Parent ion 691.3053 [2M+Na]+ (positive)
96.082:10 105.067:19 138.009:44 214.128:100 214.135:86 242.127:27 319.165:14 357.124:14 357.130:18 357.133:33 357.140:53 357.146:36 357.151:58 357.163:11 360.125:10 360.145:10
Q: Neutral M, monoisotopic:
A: 334.1576
Q: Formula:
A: C15H22N6OS
Q: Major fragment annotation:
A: 242.127 C12H17N3NaO+, 138.009 C3H5N3NaS+, 96.082 C6H10N+
Q: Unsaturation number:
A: 8
Q: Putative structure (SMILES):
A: Cc1cc(C)n(CC2CCCN2CC(=O)Nc2nnc(C)s2)n1
Q: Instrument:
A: Bruker timsTOF Pro 2
Q: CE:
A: 60 eV
Q: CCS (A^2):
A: 260.6
